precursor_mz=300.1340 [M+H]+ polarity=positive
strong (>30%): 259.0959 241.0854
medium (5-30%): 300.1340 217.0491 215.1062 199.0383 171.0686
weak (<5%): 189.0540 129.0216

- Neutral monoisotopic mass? 299.1261
- What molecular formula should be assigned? C11H18ClN7O
- Name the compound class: Diazines / Pyrazines
- Candidate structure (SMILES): C(C)(C)N(CC)c1nc(N)c(C(=O)N=C(N)N)nc1Cl
- Assigned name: EIPA
- Instrument: Orbitrap ID-X
- Energy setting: NCE 30
